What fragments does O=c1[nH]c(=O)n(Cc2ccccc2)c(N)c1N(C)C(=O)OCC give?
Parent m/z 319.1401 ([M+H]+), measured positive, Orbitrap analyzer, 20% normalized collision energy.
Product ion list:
INTENSE, over 30%: [91.0542, 273.0984, 319.1401]
MODERATE, 5 to 30%: [247.1191]
FAINT, up to 5%: [230.0925, 135.0440, 275.1508]
